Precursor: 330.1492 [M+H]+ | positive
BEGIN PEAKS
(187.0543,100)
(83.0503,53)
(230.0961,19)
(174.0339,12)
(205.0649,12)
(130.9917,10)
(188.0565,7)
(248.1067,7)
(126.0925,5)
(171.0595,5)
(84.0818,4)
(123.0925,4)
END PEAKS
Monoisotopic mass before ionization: 329.1409. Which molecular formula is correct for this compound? C14H23N3O4S. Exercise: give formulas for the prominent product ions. 248.1067 C9H18N3O3S+, 230.0961 C9H16N3O2S+, 187.0543 C7H11N2O2S+, 171.0595 C7H11N2OS+, 130.9917 C3H3N2O2S+, 126.0925 C7H12NO+, 84.0818 C5H10N+, 83.0503 C5H7O+. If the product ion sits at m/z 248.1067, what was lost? C5H6O. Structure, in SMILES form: CC(C)Cn1cnc(S(=O)(=O)N2CCOCC23CCOC3)c1. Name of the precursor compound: 6-{[1-(2-methylpropyl)-1H-imidazol-4-yl]sulfonyl}-2,9-dioxa-6-azaspiro[4.5]decane. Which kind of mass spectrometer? Bruker timsTOF Pro 2. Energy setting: 40 eV. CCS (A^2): 174.0.
